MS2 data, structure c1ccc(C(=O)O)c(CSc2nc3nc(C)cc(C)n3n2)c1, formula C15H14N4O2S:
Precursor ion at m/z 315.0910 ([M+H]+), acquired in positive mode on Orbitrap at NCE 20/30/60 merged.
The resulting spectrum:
BIG PEAKS, over 30%: 135.0437 [C8H7O2+] / 149.0052 [C8H5OS+] / 181.0541 [C7H9N4S+] / 264.1005 / 297.0806 [C15H13N4OS+]. MID-SIZE PEAKS, 5 to 30%: 79.0538 [C6H7+] / 108.0677 / 121.0102 [C7H5S+] / 123.0786 / 140.0575 / 148.0738 [C7H8N4+] / 149.0818 [C7H9N4+] / 154.0428 / 315.0911 [C15H15N4O2S+]. SMALL PEAKS, up to 5%: 125.0704 / 269.0856 [C14H13N4S+].
